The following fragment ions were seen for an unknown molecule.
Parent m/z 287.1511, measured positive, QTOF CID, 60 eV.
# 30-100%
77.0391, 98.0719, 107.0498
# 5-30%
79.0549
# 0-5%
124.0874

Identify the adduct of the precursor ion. [M+H]+. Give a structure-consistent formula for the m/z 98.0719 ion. C4H8N3+. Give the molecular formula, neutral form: C15H18N4O2. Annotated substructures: amide, phenol, benzene ring. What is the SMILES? Cc1nc(C)n(C2CN(C(=O)Cc3ccccc3O)C2)n1.
